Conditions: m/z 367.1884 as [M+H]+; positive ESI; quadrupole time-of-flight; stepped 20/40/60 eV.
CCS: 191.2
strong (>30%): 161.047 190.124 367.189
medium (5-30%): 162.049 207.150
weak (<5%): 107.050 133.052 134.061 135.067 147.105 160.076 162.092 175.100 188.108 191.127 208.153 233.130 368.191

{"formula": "C19H22N6O2", "smiles": "COc1cccc(N2CCCC(NC(=O)Nc3nc4ccccn4n3)C2)c1"}
